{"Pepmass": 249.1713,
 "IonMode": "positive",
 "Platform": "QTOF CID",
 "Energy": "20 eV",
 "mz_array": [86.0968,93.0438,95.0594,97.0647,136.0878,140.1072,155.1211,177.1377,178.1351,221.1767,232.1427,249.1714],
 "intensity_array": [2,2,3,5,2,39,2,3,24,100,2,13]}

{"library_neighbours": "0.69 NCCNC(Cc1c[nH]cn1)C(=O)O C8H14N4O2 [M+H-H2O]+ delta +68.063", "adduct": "[M+H]+", "formula": "C13H20N4O", "neutral_losses": "CO (carbon monoxide) to 221.1767", "groups": "lactam, tertiary amine, piperazine, pyrimidine", "smiles": "CCCC1(C)C(=O)NCCN1Cc1cncnc1"}
